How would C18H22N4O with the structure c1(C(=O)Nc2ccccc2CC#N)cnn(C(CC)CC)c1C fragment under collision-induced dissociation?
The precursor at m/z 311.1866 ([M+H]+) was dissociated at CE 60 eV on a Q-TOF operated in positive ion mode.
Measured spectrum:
133.077 (38, C8H9N2+), 132.045 (6, C8H6NO+), 116.050 (4, C8H6N+), 109.041 (100, C5H5N2O+), 106.066 (42, C7H8N+), 83.062 (3, C4H7N2+), 82.029 (6), 79.055 (3, C6H7+)
Ion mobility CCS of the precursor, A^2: 176.7
